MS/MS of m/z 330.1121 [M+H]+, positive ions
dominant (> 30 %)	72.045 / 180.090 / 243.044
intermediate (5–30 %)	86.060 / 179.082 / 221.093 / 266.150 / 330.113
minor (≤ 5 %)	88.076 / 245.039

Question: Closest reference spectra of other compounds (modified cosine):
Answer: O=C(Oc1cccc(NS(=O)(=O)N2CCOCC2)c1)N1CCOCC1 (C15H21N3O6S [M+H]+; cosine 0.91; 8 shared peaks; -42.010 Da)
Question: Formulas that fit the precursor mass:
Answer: C13H19N3O5S (+0.9 ppm), C15H20ClNO5 (+5.5 ppm), C13H19F4NO2S (-7.4 ppm); 61 CHNOPSFCl formulas within 10 ppm
Question: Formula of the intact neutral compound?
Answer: C13H19N3O5S
Question: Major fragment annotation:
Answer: 243.044 C9H11N2O4S+, 180.090 C9H12N2O2+, 179.082 C9H11N2O2+, 88.076 C4H10NO+, 86.060 C4H8NO+, 72.045 C3H6NO+
Question: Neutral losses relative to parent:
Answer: C4H9NO (morpholine) to 243.044
Question: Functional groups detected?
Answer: aniline nitrogen; sulfonamide; carbamate; benzene ring; morpholine
Question: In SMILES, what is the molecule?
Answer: CN(C)C(=O)Oc1cccc(NS(=O)(=O)N2CCOCC2)c1
Question: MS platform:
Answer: Bruker timsTOF Pro 2
Question: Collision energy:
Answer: 20/40/60 eV combined
Question: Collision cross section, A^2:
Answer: 165.1
